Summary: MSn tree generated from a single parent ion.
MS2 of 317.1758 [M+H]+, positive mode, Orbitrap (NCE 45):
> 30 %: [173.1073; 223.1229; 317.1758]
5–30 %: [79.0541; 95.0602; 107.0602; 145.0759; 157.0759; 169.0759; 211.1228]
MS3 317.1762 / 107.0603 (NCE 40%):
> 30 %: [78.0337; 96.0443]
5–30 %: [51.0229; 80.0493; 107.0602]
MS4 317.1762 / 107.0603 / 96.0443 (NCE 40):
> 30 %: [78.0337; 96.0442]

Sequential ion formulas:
C20H21N4+, minus C14H14N2 gives C6H7N2+
formula: C20H20N4
smiles: C1CC2CN(c3ccccn3)CC2N1c1nccc2ccccc12
